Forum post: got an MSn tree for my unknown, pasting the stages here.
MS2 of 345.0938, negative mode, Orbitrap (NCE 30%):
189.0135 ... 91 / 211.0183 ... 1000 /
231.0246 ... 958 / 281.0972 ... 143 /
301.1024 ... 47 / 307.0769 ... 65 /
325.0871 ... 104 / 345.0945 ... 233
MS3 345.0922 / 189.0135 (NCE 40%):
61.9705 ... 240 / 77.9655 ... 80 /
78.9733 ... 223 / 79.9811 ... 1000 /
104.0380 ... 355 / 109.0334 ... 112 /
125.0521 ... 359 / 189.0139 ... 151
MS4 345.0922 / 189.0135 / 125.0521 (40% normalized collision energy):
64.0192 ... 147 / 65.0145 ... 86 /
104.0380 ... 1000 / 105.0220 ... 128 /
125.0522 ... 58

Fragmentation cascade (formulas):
C14H18FN2O5S-, minus C8H12O3 gives C6H6FN2O2S-
{"adduct": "[M-H]-", "formula": "C14H19FN2O5S", "smiles": "CC(=O)Nc1cc(S(=O)(=O)NC(C)(C)CCC(=O)O)ccc1F"}
